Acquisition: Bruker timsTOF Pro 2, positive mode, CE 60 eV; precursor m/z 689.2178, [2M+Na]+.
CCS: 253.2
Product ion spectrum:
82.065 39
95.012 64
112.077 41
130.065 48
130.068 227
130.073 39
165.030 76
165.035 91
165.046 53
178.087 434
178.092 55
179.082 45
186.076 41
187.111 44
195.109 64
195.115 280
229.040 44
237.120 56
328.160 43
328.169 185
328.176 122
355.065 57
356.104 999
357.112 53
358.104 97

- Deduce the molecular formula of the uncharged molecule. C16H19N3O3S
- Best-matching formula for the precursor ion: C32H38N6NaO6S2+
- Can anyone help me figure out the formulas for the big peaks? 356.104 C16H19N3NaO3S+, 95.012 C5H3O2+
- Any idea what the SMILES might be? Cc1noc(C2CC(O)CN2C(=O)c2csc3c2CCCC3)n1
